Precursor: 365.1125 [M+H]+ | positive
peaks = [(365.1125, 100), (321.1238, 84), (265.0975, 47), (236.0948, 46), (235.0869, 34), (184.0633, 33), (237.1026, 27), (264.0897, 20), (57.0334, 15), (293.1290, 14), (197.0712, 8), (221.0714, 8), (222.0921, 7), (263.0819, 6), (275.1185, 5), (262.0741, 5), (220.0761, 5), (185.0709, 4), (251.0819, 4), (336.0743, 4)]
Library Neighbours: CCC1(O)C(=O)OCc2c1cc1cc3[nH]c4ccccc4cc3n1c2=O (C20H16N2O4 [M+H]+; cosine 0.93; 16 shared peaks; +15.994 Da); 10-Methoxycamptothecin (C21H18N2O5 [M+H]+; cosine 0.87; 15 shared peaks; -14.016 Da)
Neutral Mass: 364.1059
Formula: C20H16N2O5
Rdbe: 14
Class: Camptothecins
Smiles: CCC1(O)C(=O)OCc2c1cc1n(c2=O)Cc2cc3c(O)cccc3nc2-1
Name: 10-Hydroxycamptothecin
Instrument: Orbitrap ID-X
Collision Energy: stepped or merged NCE 20/45/60
